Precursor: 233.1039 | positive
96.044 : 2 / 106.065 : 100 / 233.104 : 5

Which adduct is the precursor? [M+H]+
Neutral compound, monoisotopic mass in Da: 232.0960
Candidate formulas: C8H13FN4O3 (-2.3 ppm), C11H12N4O2 (+2.6 ppm), C9H17N2O3P (-4.5 ppm); 5 CHNOPSFCl formulas within 5 ppm
MolecularFormula: C11H12N4O2
Write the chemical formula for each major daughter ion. 106.065 C7H8N+
Into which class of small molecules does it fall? Imidazoles
Which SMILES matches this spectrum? O=[N+]([O-])c1cnc(C)n1CCc1ccncc1
Compound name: Panidazole
Instrument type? Orbitrap ID-X
Energy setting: NCE 30%
